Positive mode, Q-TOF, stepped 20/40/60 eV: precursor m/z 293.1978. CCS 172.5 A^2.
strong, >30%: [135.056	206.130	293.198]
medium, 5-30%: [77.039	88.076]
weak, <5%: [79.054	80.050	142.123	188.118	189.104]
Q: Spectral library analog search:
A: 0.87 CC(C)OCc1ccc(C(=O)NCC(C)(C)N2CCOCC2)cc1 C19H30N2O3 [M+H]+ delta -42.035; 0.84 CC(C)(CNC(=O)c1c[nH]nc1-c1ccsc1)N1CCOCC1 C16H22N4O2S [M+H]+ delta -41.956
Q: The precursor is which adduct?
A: [M+H]+
Q: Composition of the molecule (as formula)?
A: C15H24N4O2
Q: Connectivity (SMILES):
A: CC(C)(CNC(=O)c1cc(C2CC2)[nH]n1)N1CCOCC1
Q: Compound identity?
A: 5-cyclopropyl-N-[2-methyl-2-(morpholin-4-yl)propyl]-1H-pyrazole-3-carboxamide
